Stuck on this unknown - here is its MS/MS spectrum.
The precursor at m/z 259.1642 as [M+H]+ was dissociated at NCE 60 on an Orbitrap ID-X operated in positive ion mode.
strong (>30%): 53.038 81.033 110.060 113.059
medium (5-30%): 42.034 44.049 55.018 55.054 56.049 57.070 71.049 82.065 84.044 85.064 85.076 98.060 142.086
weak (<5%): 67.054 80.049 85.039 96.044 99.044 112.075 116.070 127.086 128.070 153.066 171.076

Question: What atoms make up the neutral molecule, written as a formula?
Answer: C12H22N2O4
Question: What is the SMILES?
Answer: COC(=O)C1CNCCC1NC(=O)OC(C)(C)C
Question: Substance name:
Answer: trans-4-Boc-Amino-piperidine-3-carboxylic acid methyl ester
